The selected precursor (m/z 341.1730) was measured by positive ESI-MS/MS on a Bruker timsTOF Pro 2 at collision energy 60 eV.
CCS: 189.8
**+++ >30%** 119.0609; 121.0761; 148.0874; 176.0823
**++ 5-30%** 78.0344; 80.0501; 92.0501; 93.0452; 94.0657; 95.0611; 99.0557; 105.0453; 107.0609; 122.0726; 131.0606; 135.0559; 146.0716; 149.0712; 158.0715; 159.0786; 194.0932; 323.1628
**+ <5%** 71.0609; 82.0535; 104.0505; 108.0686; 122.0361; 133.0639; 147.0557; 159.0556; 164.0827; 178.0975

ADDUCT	[M+H]+
FORMULA	C17H20N6O2
SMILES	O=C1CN(c2ccnc(C(=O)Nc3cc4n(n3)CCCC4)c2)CCN1
